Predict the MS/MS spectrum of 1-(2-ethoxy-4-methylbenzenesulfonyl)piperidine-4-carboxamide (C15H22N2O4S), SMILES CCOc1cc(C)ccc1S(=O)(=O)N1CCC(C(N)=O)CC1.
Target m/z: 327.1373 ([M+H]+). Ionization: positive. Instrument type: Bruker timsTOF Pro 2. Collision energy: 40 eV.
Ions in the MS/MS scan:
mz,intensity,formula
199.0425,16,C9H11O3S+
167.0259,3,
151.0770,15,
151.0506,3,
146.0266,9,C5H8NO2S+
135.0930,7,
135.0794,50,C9H11O+
123.0449,20,
112.0772,8,C6H10NO+
112.0425,10,
111.0925,8,C6H11N2+
108.0442,2,C6H6NO+
107.0493,100,C7H7O+
91.0542,2,C7H7+
82.0659,8,C5H8N+
79.0550,10,C6H7+
77.0398,10,C6H5+
CCS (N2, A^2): 172.2
